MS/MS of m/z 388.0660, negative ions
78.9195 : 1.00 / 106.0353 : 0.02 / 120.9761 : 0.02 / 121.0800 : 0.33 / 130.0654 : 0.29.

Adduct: [M-H]-
Formula: C18H20BrN3O2
Precursor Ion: C18H19BrN3O2-
Groups: amide, benzene ring, morpholine, pyrazole, aryl bromide
Smiles: O=C(c1[nH]nc2c1CCCC2)N1CCOC(c2cccc(Br)c2)C1
Instrument: Bruker timsTOF Pro 2
Collision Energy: 60 eV
Ccs: 200.3
